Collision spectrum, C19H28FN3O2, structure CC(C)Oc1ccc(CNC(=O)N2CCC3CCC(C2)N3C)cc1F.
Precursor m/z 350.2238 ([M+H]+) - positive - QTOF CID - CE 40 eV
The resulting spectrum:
S, above 30% of base peak: 125.0403 [C7H6FO+]	167.1185. M, 5-30%: 111.0557 [C5H7N2O+]	141.1391 [C8H17N2+]. W, below 5%: 81.0699 [C6H9+]	98.0964 [C6H12N+]	99.0558 [C4H7N2O+]	105.0337 [C7H5O+]	113.0713 [C5H9N2O+]	139.1234 [C8H15N2+]	152.0950 [C8H12N2O+].
Collision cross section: 185.0
